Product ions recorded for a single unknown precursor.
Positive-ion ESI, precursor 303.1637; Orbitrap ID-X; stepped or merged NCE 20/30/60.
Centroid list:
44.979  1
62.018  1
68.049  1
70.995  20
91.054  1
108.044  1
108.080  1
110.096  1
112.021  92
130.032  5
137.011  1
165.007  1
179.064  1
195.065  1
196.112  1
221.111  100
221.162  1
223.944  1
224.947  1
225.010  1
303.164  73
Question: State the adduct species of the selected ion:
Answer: [M+H]+
Question: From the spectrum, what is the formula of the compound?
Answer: C16H22N4S
Question: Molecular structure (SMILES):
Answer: Cc1cnn(C2CC3CCC(C2)N3Cc2csc(C)n2)c1
